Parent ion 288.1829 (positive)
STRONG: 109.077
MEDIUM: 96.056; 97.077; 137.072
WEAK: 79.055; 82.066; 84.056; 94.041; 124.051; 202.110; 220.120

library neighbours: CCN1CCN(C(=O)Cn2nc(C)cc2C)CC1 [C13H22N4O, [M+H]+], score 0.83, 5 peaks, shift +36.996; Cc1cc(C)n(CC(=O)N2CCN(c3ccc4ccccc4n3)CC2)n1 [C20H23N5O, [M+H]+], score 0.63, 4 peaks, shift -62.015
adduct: [M+H]+
formula: C15H21N5O
fragments: 137.072 C7H9N2O+; 124.051 C5H6N3O+; 109.077 C6H9N2+; 97.077 C5H9N2+; 96.056 C4H6N3+; 94.041 C4H4N3+
groups: amide, pyrazole
smiles: Cc1cc(C)n(CC(=O)Nc2ccnn2C2CCCC2)n1
instrument: Bruker timsTOF Pro 2
collision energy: 40 eV
ccs: 166.9
